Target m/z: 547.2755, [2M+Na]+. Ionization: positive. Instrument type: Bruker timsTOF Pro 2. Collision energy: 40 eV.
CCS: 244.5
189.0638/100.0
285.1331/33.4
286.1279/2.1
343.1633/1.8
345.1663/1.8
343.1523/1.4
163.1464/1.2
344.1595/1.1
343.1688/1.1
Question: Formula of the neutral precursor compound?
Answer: C13H18N4O2
Question: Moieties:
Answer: amide; pyrazole
Question: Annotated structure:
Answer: Cc1cc(C)n(CC(C)C(=O)Nc2cc(C)on2)n1
Question: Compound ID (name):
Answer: 3-(3,5-dimethyl-1H-pyrazol-1-yl)-2-methyl-N-(5-methyl-1,2-oxazol-3-yl)propanamide
